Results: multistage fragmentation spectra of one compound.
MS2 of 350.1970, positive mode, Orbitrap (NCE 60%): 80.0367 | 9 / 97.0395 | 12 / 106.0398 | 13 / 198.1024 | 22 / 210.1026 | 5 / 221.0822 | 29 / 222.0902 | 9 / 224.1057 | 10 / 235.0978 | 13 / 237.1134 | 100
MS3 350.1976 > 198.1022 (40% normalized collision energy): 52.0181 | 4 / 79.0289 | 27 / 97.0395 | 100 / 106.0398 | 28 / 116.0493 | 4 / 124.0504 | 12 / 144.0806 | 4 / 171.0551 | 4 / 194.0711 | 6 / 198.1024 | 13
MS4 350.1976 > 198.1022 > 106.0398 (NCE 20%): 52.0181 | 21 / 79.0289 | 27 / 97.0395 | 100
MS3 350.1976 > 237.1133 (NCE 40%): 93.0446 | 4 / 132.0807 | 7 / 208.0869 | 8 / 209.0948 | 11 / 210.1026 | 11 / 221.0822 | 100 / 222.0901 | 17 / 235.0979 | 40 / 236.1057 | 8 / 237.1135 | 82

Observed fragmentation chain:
C20H24N5O+ -(C6H11NO)-> C14H13N4+
1. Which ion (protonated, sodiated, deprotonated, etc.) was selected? [M+H]+
2. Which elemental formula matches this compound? C20H23N5O
3. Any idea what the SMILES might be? Cc1ccc(-c2nc3cnccn3c2NCCC(=O)NCC2CC2)cc1
4. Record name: N-(CYCLOPROPYLMETHYL)-3-{[2-(4-METHYLPHENYL)IMIDAZO[1,2-A]PYRAZIN-3-YL]AMINO}PROPANAMIDE
